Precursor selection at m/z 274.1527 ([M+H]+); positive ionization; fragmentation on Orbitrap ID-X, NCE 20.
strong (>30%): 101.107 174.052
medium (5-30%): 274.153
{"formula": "C13H18F3N3", "smiles": "CN1CCN(Cc2ccc(N)cc2C(F)(F)F)CC1"}
